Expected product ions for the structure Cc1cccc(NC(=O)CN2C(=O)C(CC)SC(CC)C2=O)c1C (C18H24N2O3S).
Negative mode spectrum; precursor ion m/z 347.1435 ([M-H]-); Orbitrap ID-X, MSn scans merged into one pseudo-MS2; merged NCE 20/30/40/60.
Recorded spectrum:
	41.9984 (273) <CNO->
	122.0248 (354) <C6H4NO2->
	137.0483 (552) <C7H7NO2->
	152.0716 (994) <C8H10NO2->
	166.0872 (472) <C9H12NO2->
	203.0823 (324) <C11H11N2O2->
	277.1011 (258) <C14H17N2O2S->
	313.1550 (999) <C18H21N2O3->
